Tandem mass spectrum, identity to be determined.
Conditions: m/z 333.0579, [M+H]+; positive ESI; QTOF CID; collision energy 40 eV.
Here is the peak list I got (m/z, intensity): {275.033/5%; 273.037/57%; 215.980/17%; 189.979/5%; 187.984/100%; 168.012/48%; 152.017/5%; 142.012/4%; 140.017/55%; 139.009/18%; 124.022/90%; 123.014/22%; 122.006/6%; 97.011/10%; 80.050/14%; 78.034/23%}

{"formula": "C12H16N2O5S2", "smiles": "COC(=O)CSc1ccc(S(=O)(=O)N2CCOCC2)cn1"}
